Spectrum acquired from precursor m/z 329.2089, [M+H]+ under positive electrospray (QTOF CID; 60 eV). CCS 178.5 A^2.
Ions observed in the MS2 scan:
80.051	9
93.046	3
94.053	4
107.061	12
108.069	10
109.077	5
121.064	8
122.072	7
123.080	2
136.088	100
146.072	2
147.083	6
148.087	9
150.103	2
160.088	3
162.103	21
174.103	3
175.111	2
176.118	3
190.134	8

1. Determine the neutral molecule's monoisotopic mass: 328.2012
2. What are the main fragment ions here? 162.103 C9H12N3+; 148.087 C8H10N3+; 136.088 C7H10N3+; 108.069 C6H8N2+; 107.061 C6H7N2+
3. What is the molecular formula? C17H24N6O
4. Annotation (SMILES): CCc1cc(N2CCC(Nc3cc(C)nc(CO)n3)CC2)ncn1
